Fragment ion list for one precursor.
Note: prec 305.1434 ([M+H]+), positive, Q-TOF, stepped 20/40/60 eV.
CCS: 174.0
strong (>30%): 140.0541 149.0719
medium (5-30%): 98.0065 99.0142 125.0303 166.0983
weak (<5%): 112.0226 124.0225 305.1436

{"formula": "C15H20N4OS", "name": "5-cyclopropyl-1-methyl-N-[2-(1,3-thiazol-2-yl)butan-2-yl]-1H-pyrazole-3-carboxamide", "smiles": "CCC(C)(NC(=O)c1cc(C2CC2)n(C)n1)c1nccs1"}
